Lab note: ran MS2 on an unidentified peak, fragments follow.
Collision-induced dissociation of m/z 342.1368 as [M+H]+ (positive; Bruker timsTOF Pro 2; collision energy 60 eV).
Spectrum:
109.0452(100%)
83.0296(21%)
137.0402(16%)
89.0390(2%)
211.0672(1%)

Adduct [M+H]+ -> M = 342.1368 - 1.0073 = 341.1295 Da
55 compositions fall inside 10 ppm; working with C17H16FN5O2 (+2.1 ppm; RDBE 12).
Working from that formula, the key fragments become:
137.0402 C8H6FO+, loss of C9H11N5O
109.0452 C7H6F+, loss of C10H11N5O2; fluorobenzyl
Structural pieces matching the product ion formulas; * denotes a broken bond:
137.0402 *C(=O)c1cc(F)ccc1C
109.0452 *c1cc(F)ccc1C
The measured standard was 5-fluoro-N-[4-methoxy-3-(5-methyl-1H-1,2,3,4-tetrazol-1-yl)phenyl]-2-methylbenzamide (C17H16FN5O2), SMILES n1(-c2cc(NC(=O)c3cc(F)ccc3C)ccc2OC)nnnc1C.
